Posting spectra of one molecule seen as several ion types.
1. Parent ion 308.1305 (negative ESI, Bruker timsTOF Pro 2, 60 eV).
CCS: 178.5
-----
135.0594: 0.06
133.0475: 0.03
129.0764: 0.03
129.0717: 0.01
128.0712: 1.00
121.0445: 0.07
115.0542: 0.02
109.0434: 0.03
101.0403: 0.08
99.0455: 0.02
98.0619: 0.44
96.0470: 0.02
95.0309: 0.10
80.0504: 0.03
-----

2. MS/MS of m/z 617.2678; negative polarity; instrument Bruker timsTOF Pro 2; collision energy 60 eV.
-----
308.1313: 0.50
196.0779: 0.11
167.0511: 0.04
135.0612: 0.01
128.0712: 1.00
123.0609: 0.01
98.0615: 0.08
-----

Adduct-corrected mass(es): 309.1378 from 308.1305 as [M-H]-, 309.1375 from 617.2678 as [2M-H]-.
Empirical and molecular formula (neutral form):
C16H20FNO4
Identify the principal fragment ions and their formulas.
from the [2M-H]- precursor, 196.0779 C10H11FNO2-, 167.0511 C9H8FO2-, 128.0712 C6H10NO2-, 98.0615 C5H8NO-
Putative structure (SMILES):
O=C(O)C(CNC(=O)C1CCCOC1)Cc1cccc(F)c1
